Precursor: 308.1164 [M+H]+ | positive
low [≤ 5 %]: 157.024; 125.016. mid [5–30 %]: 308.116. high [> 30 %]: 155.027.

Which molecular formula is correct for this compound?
C15H18ClN3O2
Can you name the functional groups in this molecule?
methoxy; tertiary amine; benzene ring; pyrrolidine; aryl chloride
Candidate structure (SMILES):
COc1cc(Cl)ccc1CN1CCC(c2nc(C)no2)C1
Give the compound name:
5-{1-[(4-chloro-2-methoxyphenyl)methyl]pyrrolidin-3-yl}-3-methyl-1,2,4-oxadiazole
Instrument:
Bruker timsTOF Pro 2
Collision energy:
20 eV
Collision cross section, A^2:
171.9
